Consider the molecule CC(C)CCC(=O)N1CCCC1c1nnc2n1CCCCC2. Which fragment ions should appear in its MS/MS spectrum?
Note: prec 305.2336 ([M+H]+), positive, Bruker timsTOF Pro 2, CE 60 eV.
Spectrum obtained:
• 138.1036 — 100
• 70.0655 — 98
• 96.0563 — 59
• 83.0482 — 30
• 82.0405 — 8
• 81.0702 — 6
• 134.0721 — 6
• 110.0717 — 3
